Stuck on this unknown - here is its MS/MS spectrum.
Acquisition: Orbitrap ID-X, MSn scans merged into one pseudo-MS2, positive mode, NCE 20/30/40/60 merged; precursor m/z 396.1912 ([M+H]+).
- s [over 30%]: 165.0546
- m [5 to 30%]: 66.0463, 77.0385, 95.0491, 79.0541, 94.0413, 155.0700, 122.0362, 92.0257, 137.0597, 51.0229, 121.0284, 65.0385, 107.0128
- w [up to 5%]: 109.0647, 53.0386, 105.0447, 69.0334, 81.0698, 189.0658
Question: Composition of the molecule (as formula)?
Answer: C22H25N3O4
Question: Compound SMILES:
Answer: COc1ccc(C(=O)N2CCN(c3ccc4c(c3)CCC(=O)N4)CC2)cc1OC
Question: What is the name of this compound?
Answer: vesnarinone
